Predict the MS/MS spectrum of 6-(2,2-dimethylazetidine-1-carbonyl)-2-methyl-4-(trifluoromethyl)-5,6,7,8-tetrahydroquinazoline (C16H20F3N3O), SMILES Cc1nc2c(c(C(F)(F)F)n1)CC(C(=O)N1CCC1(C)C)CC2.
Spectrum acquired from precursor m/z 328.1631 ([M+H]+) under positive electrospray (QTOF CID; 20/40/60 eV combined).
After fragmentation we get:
104.050 4
118.065 4
127.036 5
134.041 4
145.076 4
146.084 3
154.047 8
174.053 7
195.073 9
200.056 8
213.064 11
215.080 100
243.074 26
260.101 9
272.100 12
328.164 72
CCS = 173.1
